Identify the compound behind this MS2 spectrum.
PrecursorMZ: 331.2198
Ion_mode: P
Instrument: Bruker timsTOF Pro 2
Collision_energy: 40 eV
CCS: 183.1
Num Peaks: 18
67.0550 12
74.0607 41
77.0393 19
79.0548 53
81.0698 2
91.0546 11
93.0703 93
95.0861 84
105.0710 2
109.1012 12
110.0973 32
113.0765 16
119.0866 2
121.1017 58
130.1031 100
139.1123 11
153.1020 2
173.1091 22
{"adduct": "[M+H]+", "neutral_mass": "330.2119", "precursor_ion": "C17H29F2N2O2+", "formula": "C17H28F2N2O2", "rdbe": "4", "groups": "urea", "smiles": "O=C(NCC1CCC(F)(F)CC1)NC1CCOC2(CCCC2)C1", "name": "1-[(4,4-difluorocyclohexyl)methyl]-3-{6-oxaspiro[4.5]decan-9-yl}urea"}
